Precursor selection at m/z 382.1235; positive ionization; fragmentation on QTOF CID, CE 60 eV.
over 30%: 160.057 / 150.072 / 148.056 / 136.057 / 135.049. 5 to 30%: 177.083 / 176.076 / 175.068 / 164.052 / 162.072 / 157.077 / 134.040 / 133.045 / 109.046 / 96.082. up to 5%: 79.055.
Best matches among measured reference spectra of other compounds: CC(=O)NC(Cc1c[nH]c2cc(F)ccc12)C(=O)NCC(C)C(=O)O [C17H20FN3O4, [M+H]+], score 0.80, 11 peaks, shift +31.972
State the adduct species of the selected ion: [M+H]+
Proposed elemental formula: C17H20FN3O4S
Which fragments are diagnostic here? 109.046 = fluorobenzyl
Unsaturation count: 9
Substructures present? carboxylic acid; sulfonamide; benzene ring; indole; piperidine; pyrrolidine; aryl fluoride
Structural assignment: c12ccc(F)cc1[nH]cc2CC(NS(=O)(=O)N1CC2CCC1C2)C(=O)O
